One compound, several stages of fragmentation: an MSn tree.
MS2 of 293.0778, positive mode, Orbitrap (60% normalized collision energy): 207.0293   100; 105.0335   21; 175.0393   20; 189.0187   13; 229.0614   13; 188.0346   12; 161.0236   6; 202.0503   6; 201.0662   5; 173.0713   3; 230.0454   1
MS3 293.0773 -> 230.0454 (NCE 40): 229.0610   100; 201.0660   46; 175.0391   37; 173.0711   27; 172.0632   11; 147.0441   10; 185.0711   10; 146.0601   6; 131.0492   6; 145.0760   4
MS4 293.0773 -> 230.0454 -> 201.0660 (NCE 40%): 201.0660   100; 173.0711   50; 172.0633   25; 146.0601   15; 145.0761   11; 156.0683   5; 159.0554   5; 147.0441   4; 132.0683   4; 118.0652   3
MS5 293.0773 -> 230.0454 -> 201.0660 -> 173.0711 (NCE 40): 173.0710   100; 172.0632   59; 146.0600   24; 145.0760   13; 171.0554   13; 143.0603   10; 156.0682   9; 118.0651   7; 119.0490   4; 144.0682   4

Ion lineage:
C13H13N2O6+ -(CH5NO2)-> C12H8NO4+
adduct: [M+H]+
formula: C13H12N2O6
smiles: NC(CNC(=O)c1cc2ccc(O)cc2oc1=O)C(=O)O
name: HADA
